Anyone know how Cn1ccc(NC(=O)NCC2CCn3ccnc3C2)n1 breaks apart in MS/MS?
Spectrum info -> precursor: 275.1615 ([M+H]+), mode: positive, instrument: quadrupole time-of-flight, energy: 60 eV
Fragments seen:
81.045 229
82.053 139
95.061 64
98.071 56
106.053 55
107.061 128
119.061 144
120.069 113
121.077 999
124.051 43
133.077 59
135.092 212
178.098 387
